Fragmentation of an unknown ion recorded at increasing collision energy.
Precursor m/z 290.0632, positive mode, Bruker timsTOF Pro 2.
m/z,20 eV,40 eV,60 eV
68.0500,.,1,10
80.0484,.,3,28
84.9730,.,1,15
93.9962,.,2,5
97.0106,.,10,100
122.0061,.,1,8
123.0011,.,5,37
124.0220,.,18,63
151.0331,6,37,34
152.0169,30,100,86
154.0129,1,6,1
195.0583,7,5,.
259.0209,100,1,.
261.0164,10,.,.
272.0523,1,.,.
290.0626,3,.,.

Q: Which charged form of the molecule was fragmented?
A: [M+H]+
Q: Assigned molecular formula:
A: C10H15N3O3S2
Q: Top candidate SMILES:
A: CNS(=O)(=O)CCNC(=O)c1csc(C2CC2)n1
